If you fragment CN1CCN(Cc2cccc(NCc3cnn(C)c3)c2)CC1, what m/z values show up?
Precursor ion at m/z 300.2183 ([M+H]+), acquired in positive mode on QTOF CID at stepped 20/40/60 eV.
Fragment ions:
300.2189 828
204.1506 94
200.1193 420
160.1002 22
159.0925 29
118.0662 999
117.0582 43
99.0927 68
95.0615 264
91.0554 357
Collision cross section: 165.8
